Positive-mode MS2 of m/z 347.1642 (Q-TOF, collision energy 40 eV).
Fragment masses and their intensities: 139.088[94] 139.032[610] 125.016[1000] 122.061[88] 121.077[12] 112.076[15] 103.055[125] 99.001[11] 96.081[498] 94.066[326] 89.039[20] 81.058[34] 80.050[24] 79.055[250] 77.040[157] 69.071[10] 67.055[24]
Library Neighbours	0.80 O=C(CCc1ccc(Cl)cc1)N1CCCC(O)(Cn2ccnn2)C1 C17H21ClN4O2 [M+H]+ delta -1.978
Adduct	[M+H]+
Candidate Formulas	C18H23ClN4O (+2.6 ppm), C13H23FN6O2S (-5.2 ppm), C11H17F3N10 (-5.9 ppm), C11H19F5N6O (+8.3 ppm), C20H26O3S (-9.7 ppm); 65 CHNOPSFCl formulas within 10 ppm
Formula	C18H23ClN4O
Fragments	125.016 C7H6Cl+; 96.081 C6H10N+; 94.066 C6H8N+
Smiles	c12nn[nH]c1CCC(C(=O)NCC(C)(C)Cc1cccc(Cl)c1)C2
